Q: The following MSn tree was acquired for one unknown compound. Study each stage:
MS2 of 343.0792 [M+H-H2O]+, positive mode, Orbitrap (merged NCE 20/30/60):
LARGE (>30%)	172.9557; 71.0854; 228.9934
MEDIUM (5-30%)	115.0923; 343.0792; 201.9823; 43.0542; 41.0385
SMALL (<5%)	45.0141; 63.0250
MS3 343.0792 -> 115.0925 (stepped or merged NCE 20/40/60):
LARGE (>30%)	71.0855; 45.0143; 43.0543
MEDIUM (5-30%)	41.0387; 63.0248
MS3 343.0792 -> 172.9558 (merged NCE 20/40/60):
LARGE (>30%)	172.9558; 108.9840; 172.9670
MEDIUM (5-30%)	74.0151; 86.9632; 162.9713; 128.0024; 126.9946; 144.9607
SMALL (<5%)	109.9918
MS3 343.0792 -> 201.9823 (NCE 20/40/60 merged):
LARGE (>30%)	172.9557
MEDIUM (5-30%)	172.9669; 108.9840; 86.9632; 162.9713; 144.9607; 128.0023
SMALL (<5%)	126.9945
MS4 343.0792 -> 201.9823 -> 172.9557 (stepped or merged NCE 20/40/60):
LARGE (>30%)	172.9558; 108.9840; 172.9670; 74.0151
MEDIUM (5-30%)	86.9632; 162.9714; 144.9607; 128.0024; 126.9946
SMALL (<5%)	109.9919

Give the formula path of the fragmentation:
C14H18BCl2N2O3+ -(C9H6Cl2N2O)-> C5H12BO2+
C14H18BCl2N2O3+ -(C7H15BN2O2)-> C7H3Cl2O+
C14H18BCl2N2O3+ -(C6H12BNO2)-> C8H6Cl2NO+ -(CH3N)-> C7H3Cl2O+
- What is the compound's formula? C14H19BCl2N2O4
- Ontology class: Benzoic acids and derivatives
- Suggested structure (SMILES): CC(C)CC(NC(=O)CNC(=O)c1cc(Cl)ccc1Cl)B(O)O
- Common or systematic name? Ixazomib
